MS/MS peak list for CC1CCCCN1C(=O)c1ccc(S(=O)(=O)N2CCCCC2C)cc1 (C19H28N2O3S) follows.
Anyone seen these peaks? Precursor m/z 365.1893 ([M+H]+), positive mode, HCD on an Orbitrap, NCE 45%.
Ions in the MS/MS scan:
55.054 10; 83.085 4; 98.096 10; 105.033 64;
202.123 65; 203.130 5; 266.084 100; 365.189 35
